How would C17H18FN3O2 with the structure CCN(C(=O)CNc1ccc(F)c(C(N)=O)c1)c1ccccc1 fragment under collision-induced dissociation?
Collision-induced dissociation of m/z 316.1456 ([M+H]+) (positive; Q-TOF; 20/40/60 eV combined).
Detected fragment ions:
93.057,17 = C6H7N+
94.065,14 = C6H8N+
122.040,11 = C7H5FN+
122.097,52 = C8H12N+
124.056,12 = C7H7FN+
150.036,11 = C8H5FNO+
167.062,100 = C8H8FN2O+
299.119,17 = C17H16FN2O2+
CCS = 169.1
